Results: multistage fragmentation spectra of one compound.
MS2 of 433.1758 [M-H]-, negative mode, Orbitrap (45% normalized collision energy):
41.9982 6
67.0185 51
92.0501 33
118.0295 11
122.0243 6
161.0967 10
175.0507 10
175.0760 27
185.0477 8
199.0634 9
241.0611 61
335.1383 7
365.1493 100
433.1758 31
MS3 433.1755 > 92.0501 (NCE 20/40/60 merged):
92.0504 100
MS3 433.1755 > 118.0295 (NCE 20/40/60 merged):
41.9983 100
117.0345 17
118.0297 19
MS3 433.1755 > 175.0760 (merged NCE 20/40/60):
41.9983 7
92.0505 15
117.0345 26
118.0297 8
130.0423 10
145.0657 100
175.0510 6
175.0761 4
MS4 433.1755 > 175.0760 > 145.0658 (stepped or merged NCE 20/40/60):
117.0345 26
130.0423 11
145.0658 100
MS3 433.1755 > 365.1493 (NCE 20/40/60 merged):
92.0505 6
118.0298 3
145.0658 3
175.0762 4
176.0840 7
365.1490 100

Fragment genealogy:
C25H25N2O5- -(C19H19NO5)-> C6H6N-
C25H25N2O5- -(C18H21NO4)-> C7H4NO-
C25H25N2O5- -(C14H14N2O3)-> C11H11O2- -(CH2O)-> C10H9O-
C25H25N2O5- -(C4H4O)-> C21H21N2O4-
FORMULA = C25H26N2O5
NAME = JW 55
SMILES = COc1ccc(C2(CNC(=O)c3ccc(NC(=O)c4ccco4)cc3)CCOCC2)cc1
